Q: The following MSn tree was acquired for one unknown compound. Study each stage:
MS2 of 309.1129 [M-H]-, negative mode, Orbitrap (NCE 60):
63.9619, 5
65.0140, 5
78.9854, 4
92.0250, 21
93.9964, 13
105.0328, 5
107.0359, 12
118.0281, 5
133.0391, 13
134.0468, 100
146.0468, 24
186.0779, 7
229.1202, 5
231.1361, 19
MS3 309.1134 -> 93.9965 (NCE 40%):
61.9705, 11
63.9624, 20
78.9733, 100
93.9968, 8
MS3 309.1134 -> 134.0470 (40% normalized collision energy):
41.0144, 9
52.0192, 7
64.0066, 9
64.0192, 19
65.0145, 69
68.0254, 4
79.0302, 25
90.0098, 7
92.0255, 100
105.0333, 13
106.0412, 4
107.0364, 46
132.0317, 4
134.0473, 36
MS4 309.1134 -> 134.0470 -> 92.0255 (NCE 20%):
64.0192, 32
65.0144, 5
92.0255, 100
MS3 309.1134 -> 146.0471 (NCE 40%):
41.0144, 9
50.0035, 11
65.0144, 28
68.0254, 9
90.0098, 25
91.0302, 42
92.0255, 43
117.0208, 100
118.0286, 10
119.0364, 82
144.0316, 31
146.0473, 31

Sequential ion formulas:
C12H17N6O2S- -(C11H13N5)-> CH4NO2S-
C12H17N6O2S- -(C7H13NO2S)-> C5H4N5- -(CH2N2)-> C4H2N3-
C12H17N6O2S- -(C6H13NO2S)-> C6H4N5-
Which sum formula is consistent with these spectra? C12H18N6O2S
In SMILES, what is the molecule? CS(=O)(=O)N1CCC(CNc2ncnc3[nH]ncc23)CC1
Exam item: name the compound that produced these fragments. N-[(1-methanesulfonylpiperidin-4-yl)methyl]-1H-pyrazolo[3,4-d]pyrimidin-4-amine
